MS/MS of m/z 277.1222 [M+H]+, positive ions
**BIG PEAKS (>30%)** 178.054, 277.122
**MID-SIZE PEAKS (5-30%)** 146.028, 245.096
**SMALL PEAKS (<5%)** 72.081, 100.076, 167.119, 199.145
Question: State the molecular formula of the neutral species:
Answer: C11H20N2O4S
Question: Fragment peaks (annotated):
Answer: 245.096 C10H17N2O3S+, 178.054 C6H12NO3S+, 146.028 C5H8NO2S+, 100.076 C5H10NO+
Question: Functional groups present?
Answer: amide; methoxy; sulfonamide; pyrrolidine
Question: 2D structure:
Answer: COC1CC(C(=O)N2CCCC2)N(S(C)(=O)=O)C1
Question: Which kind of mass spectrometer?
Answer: Bruker timsTOF Pro 2
Question: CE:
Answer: 20 eV
Question: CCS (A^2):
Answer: 156.1
